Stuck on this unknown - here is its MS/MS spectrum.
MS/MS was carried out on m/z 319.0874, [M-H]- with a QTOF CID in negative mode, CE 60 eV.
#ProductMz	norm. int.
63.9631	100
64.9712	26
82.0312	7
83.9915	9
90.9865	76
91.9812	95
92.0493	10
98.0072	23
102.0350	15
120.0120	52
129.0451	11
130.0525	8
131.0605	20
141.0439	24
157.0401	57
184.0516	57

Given [M-H]-, one obtains M = 319.0874 + 1.0073 = 320.0947 Da.
Within 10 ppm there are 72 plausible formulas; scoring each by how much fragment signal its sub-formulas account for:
C14H16N4O3S +1.1 ppm, 100%
C11H17FN4O4S -2.4 ppm, 90%
C10H20F3N2O2PS +3.6 ppm, 88%
C12H21N2O4PS -4.0 ppm, 90%
C13H21ClN2O3S -4.6 ppm, 89%
Of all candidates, C14H16N4O3S explains the product ions best (+1.1 ppm, RDBE 9).
Can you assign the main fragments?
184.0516 C10H6N3O-, loss of C4H9NO2S
120.0120 C3H6NO2S-, loss of C11H9N3O
98.0072 C4H4NS-, loss of C10H11N3O3
91.9812 CH2NO2S-, loss of C13H13N3O
90.9865 C2H3O2S-, loss of C12H12N4O
83.9915 C3H2NS-, loss of C11H13N3O3
82.0312 C4H4NO-, loss of C10H11N3O2S
64.9712 HO2S-, loss of C14H14N4O
63.9631 O2S-, loss of C14H15N4O
Possible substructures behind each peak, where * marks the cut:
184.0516 *C(=O)Nc1cnn(-c2ccccc2)c1
120.0120 *N1CCCS1(=O)=O
90.9865 *CCS(*)(=O)=O
Record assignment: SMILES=O=C(CN1CCCS1(=O)=O)Nc1cnn(-c2ccccc2)c1; formula=C14H16N4O3S
Isomeric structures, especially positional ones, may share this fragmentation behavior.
